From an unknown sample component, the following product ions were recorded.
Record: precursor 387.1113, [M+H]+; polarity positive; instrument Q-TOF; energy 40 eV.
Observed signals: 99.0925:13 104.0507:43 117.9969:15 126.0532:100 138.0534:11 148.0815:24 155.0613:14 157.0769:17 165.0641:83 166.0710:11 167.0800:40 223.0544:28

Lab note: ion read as [M+H]+, so M = 387.1113 - 1.0073 = 386.1040 Da.
Accurate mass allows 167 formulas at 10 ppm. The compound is C16H17F3N4O2S (+4.1 ppm, 9 rings plus double bonds).
Here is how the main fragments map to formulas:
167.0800 C6H10F3N2+, loss of C10H8N2O2S
165.0641 C6H8F3N2+, loss of C10H10N2O2S
138.0534 C5H7F3N+, loss of C11H11N3O2S
126.0532 C4H7F3N+, loss of C12H11N3O2S
117.9969 C3H4NO2S+, loss of C13H14F3N3
99.0925 C5H11N2+, loss of C11H7F3N2O2S
Substructure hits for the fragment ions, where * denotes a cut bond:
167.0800 *N1CCN(CC(F)(F)F)CC1
165.0641 *N1CCN(CC(F)(F)F)CC1
99.0925 *CN1CCN(*)CC1
Final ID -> O=S(=O)(c1cnc(-c2ccccc2)nc1)N1CCN(CC(F)(F)F)CC1 | C16H17F3N4O2S
